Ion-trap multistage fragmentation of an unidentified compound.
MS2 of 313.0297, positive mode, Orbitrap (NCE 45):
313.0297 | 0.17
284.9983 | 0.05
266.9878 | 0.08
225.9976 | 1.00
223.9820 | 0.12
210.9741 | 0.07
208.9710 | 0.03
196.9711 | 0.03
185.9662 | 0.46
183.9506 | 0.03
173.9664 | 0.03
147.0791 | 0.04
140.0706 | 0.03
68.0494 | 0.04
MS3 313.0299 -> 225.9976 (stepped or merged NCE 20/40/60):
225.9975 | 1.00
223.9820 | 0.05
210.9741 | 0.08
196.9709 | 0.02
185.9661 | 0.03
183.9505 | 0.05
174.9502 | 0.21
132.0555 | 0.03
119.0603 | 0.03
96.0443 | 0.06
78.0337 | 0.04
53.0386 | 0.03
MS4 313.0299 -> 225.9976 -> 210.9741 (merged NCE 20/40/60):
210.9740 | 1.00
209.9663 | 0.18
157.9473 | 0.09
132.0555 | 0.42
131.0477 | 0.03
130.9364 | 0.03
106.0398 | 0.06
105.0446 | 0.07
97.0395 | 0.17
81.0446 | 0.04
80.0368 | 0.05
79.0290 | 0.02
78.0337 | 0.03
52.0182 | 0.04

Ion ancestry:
C11H14BrN4O2+ -(C3H5NO2)-> C8H9BrN3+ -(CH3)-> C7H6BrN3+
Question: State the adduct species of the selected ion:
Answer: [M+H]+
Question: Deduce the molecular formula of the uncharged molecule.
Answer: C11H13BrN4O2
Question: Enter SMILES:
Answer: O=C1OCCN1C1CCN(c2ncc(Br)cn2)C1
